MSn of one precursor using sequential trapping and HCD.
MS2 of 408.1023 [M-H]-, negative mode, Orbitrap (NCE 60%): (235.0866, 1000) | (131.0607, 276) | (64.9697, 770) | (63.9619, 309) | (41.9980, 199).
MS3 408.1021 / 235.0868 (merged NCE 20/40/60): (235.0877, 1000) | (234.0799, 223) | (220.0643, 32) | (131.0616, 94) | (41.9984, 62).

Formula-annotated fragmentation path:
C21H18N3O4S-, minus C6H7NO3S gives C15H11N2O-
Empirical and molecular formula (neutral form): C21H19N3O4S. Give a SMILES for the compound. Cc1ccc(-c2noc(-c3cccc(S(=O)(=O)NCc4ccc(C)o4)c3)n2)cc1. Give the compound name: N-[(5-METHYLFURAN-2-YL)METHYL]-3-[3-(4-METHYLPHENYL)-1,2,4-OXADIAZOL-5-YL]BENZENE-1-SULFONAMIDE.
